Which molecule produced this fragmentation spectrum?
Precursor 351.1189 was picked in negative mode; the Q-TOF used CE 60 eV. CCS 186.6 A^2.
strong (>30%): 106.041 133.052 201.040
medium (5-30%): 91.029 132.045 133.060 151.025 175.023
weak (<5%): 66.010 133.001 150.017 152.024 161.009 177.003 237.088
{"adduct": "[M-H]-", "precursor_ion": "C15H14F3N6O-", "fragments": "237.088 C12H9N6-; 201.040 C7H4F3N4-; 133.052 C6H5N4-; 132.045 C8H6NO-", "formula": "C15H15F3N6O", "groups": "alcohol, aniline nitrogen, pyridine, pyrimidine, trifluoromethyl", "smiles": "Cc1cc(N(CCO)Cc2cccnc2)n2nc(C(F)(F)F)nc2n1"}
